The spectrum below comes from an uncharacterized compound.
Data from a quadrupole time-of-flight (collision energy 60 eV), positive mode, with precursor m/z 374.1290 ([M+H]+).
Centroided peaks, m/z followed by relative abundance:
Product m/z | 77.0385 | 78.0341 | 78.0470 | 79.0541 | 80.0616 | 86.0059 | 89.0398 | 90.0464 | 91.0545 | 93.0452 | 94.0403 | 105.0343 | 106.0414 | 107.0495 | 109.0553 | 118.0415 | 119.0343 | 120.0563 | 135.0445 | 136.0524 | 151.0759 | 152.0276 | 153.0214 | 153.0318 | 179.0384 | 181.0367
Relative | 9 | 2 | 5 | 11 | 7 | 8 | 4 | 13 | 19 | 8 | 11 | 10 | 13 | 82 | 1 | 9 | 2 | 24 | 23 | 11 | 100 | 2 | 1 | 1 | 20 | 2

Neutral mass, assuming [M+H]+: 374.1290 - 1.0073 = 373.1217 Da.
Got 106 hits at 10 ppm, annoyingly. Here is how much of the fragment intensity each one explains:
C14H20FN5O4S -0.7 ppm, 100%
C12H14F3N9O2 -1.4 ppm, 100%
C15H24N3O4PS -2.1 ppm, 100%
C17H19N5O3S +2.3 ppm, 100%
C16H24ClN3O3S -2.6 ppm, 100%
Both C17H19N5O3S and C12H14F3N9O2 annotate the same product ions, yet the formula is C17H19N5O3S (+2.3 ppm, RDBE 11).
Fragment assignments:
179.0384 C7H7N4S+, loss of C10H13NO3
151.0759 C9H11O2+, loss of C8H9N5OS
135.0445 C8H7O2+, loss of C9H13N5OS
107.0495 C7H7O+, loss of C10H13N5O2S; hydroxybenzyl
106.0414 C5H4N3+, loss of C12H16N2O3S
91.0545 C7H7+, loss of C10H13N5O3S; benzyl/tropylium
90.0464 C7H6+, loss of C10H14N5O3S
On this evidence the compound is 2-[(4-amino-5-cyanopyrimidin-2-yl)sulfanyl]-N-[(3,4-dimethoxyphenyl)methyl]propanamide (C17H19N5O3S), SMILES COc1ccc(CNC(=O)C(C)Sc2ncc(C#N)c(N)n2)cc1OC.
